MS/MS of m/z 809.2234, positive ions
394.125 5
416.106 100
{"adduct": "[2M+Na]+", "neutral_mass": "393.1161", "formula": "C16H14F3N7O2", "precursor_ion": "C32H28F6N14NaO4+", "instrument": "Bruker timsTOF Pro 2", "collision_energy": "60 eV", "ccs": "258.9"}
